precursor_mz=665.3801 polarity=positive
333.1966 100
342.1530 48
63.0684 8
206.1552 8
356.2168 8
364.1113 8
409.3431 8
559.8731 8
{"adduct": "[2M+H]+", "formula": "C17H24N4O3", "smiles": "O=C(NCc1cn(C2CC2)c(=O)[nH]c1=O)C12CCCCC1NCC2", "instrument": "Bruker timsTOF Pro 2", "collision_energy": "20 eV", "ccs": "248.4"}
